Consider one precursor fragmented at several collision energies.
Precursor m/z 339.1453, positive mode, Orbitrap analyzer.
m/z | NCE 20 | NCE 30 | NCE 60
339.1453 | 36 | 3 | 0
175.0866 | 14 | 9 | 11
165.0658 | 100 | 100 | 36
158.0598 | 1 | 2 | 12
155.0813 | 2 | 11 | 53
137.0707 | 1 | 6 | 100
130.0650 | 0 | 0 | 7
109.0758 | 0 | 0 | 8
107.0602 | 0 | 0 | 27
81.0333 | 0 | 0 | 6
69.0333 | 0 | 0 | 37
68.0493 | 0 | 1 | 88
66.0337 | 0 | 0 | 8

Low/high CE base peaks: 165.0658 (C8H9N2O2+) / 137.0707 (C7H9N2O+).
adduct	[M+H]+
formula	C18H18N4O3
smiles	Cc1ncn(CC(=O)NCc2cncc(-c3ccco3)c2)c(=O)c1C
